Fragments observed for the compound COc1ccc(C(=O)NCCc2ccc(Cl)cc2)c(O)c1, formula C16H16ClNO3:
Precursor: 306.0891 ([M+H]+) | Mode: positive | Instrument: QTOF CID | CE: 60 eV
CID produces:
Short, ≤ 5 % | 110.037	123.044 [C7H7O2+]
Medium, 5–30 % | 80.026	95.050 [C6H7O+]	102.047 [C8H6+]	108.021	139.031 [C8H8Cl+]
Tall, > 30 % | 77.039 [C6H5+]	103.055 [C8H7+]	151.040 [C8H7O3+]
